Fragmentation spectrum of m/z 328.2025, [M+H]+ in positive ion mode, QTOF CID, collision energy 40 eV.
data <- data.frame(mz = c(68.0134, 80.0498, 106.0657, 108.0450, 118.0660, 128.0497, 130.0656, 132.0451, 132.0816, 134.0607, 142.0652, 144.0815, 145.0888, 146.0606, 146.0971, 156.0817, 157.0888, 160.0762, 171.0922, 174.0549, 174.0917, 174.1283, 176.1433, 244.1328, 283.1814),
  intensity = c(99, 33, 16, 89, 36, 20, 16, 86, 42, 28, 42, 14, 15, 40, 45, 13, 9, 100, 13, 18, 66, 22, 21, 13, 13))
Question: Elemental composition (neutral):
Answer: C19H25N3O2
Question: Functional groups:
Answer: amide, primary amine, benzene ring
Question: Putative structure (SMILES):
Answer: CCC1(CC)CN(C(=O)c2cc(C(C)(C)N)no2)c2ccccc21
